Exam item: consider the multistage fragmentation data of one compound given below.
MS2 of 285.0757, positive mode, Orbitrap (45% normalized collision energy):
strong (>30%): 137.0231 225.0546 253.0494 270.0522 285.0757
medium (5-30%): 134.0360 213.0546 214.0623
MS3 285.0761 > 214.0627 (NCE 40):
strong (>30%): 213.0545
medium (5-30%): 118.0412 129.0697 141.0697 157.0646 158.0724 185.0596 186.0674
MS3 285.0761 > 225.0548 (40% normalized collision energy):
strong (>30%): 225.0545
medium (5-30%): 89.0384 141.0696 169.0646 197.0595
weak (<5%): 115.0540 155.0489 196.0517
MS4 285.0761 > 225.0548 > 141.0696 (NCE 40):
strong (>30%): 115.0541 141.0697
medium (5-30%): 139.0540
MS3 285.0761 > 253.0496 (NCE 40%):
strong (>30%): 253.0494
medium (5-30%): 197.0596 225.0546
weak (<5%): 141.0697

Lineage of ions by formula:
C16H13O5+ -(C2H4O2)-> C14H9O3+
C16H13O5+ -(CH4O)-> C15H9O4+
The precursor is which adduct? [M+H]+. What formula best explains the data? C16H12O5. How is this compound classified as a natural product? Shikimates and Phenylpropanoids > Isoflavonoids > Isoflavones. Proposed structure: COc1cc(-c2coc3cc(O)ccc3c2=O)ccc1O. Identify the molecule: 3'-Methoxydaidzein.
